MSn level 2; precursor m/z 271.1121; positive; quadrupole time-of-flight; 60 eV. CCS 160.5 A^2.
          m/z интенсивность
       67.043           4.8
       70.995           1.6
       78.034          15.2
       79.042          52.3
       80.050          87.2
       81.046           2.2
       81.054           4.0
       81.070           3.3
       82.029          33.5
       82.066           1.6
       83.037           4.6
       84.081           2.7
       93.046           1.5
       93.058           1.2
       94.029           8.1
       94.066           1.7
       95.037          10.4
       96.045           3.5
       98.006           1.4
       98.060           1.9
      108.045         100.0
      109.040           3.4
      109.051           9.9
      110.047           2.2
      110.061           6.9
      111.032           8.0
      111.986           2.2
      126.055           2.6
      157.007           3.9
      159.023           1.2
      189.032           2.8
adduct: [M+H]+
neutral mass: 270.1038
precursor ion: C12H19N2O3S+
fragments: 108.045 C6H6NO+, 80.050 C5H6N+, 79.042 C5H5N+
formula: C12H18N2O3S
rdbe: 5
groups: methoxy, sulfonamide, pyridine, pyrrolidine
smiles: COc1ccncc1S(=O)(=O)N1CCCC1(C)C
